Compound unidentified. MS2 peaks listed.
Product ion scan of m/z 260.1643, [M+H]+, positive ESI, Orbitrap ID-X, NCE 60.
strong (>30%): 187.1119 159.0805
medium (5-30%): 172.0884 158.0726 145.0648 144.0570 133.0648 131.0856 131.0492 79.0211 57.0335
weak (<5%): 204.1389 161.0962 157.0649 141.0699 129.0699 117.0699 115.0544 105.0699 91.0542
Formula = C16H21NO2
Smiles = CCC(=O)NCCC1CCc2ccc3c(c21)CCO3
Name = Ramelteon
